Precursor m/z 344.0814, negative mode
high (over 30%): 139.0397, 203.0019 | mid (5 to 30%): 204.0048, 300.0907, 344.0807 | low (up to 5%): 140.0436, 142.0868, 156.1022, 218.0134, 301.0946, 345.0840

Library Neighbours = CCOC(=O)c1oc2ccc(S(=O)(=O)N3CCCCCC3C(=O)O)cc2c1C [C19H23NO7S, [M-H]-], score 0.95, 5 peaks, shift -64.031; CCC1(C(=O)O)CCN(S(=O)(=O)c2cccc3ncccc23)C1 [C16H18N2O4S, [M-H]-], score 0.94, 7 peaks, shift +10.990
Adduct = [M-H]-
Formula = C14H19NO7S
Fragments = 300.0907 C13H18NO5S-, 203.0019 C7H7O5S-, 139.0397 C7H7O3-
Smiles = COC(=O)c1cc(S(=O)(=O)N2CCCCC2(C)C(=O)O)oc1C
Instrument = Bruker timsTOF Pro 2
Collision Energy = 20 eV
Ccs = 177.7
